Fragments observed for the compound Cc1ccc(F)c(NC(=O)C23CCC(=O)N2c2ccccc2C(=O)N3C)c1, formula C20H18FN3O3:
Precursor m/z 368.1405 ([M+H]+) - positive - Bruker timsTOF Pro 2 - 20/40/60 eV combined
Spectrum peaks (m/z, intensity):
(130.066 6)[C9H8N+]  (132.045 10)[C8H6NO+]  (158.061 6)  (186.056 17)  (187.088 16)  (215.083 100)  (337.099 8)[C19H14FN2O3+]  (368.142 13)[C20H19FN3O3+]
CCS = 183.1
